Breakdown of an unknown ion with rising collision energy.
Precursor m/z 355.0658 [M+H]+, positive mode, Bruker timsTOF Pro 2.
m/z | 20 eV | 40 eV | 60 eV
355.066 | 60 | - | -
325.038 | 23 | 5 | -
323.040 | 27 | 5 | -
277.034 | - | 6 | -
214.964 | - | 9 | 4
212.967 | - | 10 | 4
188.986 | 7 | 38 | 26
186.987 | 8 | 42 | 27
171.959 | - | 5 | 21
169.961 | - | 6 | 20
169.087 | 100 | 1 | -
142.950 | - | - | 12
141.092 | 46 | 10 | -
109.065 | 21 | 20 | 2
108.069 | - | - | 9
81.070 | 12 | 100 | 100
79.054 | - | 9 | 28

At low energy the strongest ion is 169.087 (C9H13O3+), but at high energy 81.070 (C6H9+) outgrows it.
Fragments	323.040 C14H16BrN2O2+, 186.987 C6H8BrN2+, 169.961 C6H5BrN+, 169.087 C9H13O3+, 141.092 C8H13O2+, 109.065 C7H9O+, 81.070 C6H9+, 79.054 C6H7+
Formula	C15H19BrN2O3
Smiles	N(C(=O)C1CCCC(C(=O)OC)C1)c1ccc(Br)c(C)n1
